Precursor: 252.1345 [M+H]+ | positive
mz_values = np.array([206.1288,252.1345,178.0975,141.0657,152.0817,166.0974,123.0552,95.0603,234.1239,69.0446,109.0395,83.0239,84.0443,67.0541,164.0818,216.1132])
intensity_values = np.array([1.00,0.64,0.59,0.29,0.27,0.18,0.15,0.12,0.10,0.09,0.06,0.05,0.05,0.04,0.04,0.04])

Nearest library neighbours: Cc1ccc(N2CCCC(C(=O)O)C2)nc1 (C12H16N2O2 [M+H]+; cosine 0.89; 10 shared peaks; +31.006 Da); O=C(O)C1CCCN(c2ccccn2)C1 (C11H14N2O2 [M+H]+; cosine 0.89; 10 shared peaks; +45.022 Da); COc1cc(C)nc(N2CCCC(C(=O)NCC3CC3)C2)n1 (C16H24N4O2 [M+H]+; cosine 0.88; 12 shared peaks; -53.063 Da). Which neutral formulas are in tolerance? C12H17N3O3 (+0.9 ppm), C9H18FN3O4 (-3.6 ppm), C7H18ClN7O (+4.3 ppm); 4 CHNOPSFCl formulas within 5 ppm. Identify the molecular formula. C12H17N3O3. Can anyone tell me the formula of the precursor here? C12H18N3O3+. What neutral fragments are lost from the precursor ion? CH2O2 (formic acid (or H2O + CO)) to 206.1288. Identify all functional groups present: carboxylic acid; methoxy; piperidine; pyrimidine. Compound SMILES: COc1cc(C)nc(N2CCCC(C(=O)O)C2)n1. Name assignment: 1-(4-methoxy-6-methylpyrimidin-2-yl)piperidine-3-carboxylic acid. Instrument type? Orbitrap ID-X, MSn scans merged into one pseudo-MS2. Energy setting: merged NCE 20/40/45/60.
